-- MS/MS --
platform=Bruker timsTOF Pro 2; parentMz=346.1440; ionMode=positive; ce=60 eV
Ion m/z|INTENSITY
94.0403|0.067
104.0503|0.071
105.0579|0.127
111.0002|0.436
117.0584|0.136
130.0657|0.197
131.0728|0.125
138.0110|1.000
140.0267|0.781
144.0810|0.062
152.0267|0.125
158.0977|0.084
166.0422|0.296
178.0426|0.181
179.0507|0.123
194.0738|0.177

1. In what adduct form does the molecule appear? [M+H]+
2. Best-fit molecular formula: C17H20ClN5O
3. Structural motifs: amide; aniline nitrogen; benzene ring; piperidine; aryl chloride
4. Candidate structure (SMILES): CN(C(=O)c1nccnc1N)C1CCN(c2ccc(Cl)cc2)CC1
